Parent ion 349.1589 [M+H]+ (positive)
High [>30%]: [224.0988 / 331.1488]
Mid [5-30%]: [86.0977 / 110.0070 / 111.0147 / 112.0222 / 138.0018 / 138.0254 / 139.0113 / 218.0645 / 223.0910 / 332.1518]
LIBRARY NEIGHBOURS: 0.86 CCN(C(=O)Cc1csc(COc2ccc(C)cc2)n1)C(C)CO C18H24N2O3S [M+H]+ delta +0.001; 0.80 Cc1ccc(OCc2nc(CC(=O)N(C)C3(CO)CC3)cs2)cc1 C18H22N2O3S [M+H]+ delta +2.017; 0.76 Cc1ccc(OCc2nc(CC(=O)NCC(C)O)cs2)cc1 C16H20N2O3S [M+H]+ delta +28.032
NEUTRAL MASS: 348.1508
FORMULA: C18H24N2O3S
SMILES: CCC(NC(=O)Cc1csc(COc2ccc(C)cc2)n1)C(C)O
NAME: N-(2-hydroxypentan-3-yl)-2-{2-[(4-methylphenoxy)methyl]-1,3-thiazol-4-yl}acetamide
INSTRUMENT: Bruker timsTOF Pro 2
COLLISION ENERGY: 20/40/60 eV combined
CCS: 190.3
